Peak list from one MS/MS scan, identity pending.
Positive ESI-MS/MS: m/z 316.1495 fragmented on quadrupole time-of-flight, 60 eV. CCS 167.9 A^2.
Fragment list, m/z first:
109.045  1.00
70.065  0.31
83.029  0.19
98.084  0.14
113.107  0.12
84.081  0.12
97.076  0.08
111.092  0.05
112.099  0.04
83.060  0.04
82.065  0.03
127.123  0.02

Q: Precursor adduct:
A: [M+H]+
Q: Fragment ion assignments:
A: 113.107 C6H13N2+, 112.099 C6H12N2+, 111.092 C6H11N2+, 109.045 C7H6F+, 98.084 C5H10N2+, 97.076 C5H9N2+, 84.081 C5H10N+, 70.065 C4H8N+
Q: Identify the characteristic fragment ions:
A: 109.045 = fluorobenzyl
Q: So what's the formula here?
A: C14H22FN3O2S
Q: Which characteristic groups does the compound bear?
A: tertiary amine; sulfonamide; benzene ring; piperazine; aryl fluoride
Q: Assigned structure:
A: Cc1cc(F)ccc1S(=O)(=O)NCCN1CCN(C)CC1
Q: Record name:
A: 4-fluoro-2-methyl-N-[2-(4-methylpiperazin-1-yl)ethyl]benzene-1-sulfonamide
